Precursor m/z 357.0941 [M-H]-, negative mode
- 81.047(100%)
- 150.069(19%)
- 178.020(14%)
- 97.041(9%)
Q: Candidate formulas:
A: C16H15FN6OS (+0.5 ppm), C7H19Cl2F3N8O (+0.8 ppm), C19H14N6S (+3.7 ppm), C14H20FN4O2PS (-4.1 ppm), C11H18N8O2S2 (+5.5 ppm); 114 CHNOPSFCl formulas within 10 ppm
Q: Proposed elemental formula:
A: C16H15FN6OS
Q: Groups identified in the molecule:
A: amide; benzene ring; thiazole; aryl fluoride
Q: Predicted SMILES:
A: CC(NC(=O)c1cnc(-c2ccccc2F)s1)c1nnnn1C1CC1
Q: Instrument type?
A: Bruker timsTOF Pro 2
Q: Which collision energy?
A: 60 eV
Q: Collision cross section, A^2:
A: 185.0
